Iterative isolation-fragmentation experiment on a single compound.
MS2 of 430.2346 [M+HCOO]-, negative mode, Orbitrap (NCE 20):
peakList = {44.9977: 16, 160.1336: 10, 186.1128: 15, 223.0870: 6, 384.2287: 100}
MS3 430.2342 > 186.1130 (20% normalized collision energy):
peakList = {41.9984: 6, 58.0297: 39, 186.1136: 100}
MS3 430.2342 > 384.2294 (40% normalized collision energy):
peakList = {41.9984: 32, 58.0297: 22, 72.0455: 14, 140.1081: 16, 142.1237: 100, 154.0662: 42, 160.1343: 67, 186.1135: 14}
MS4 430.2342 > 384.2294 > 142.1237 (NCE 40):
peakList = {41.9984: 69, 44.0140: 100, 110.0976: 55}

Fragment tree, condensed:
C23H32N3O5- -(C14H16N2O2)-> C9H16NO3-
C23H32N3O5- -(CH2O2)-> C22H30N3O3- -(C14H14N2O2)-> C8H16NO-
Q: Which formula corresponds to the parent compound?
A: C22H31N3O3
Q: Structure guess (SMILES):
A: c1cnccc1-c1ccc(C(C)NC(=O)NC(CO)CC(O)C(C)(C)C)cc1
